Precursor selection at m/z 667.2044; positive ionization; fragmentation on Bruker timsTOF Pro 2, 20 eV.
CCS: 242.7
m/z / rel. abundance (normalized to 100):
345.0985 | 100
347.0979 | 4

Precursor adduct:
[2M+Na]+
What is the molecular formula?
C16H19ClN2O3
What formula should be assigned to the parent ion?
C32H38Cl2N4NaO6+
